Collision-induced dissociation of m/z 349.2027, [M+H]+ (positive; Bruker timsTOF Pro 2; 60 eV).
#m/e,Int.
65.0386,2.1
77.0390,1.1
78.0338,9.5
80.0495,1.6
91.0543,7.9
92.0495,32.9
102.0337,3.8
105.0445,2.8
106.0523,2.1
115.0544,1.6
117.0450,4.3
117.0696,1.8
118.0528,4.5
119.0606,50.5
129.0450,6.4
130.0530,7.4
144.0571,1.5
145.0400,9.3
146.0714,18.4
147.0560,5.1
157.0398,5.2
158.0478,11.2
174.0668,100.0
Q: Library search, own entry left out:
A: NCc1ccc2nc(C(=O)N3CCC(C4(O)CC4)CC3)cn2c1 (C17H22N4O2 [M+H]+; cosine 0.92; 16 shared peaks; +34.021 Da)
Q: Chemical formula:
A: C21H24N4O
Q: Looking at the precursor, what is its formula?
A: C21H25N4O+
Q: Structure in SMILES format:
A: NCc1ccc2nc(C(=O)N3CCCC3CCc3ccccc3)cn2c1
